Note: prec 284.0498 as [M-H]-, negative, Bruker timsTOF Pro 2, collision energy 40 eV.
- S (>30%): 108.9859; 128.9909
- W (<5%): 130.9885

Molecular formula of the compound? C13H13ClFNO3. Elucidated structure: O=C(O)C1CCN(C(=O)c2ccc(Cl)cc2F)CC1.
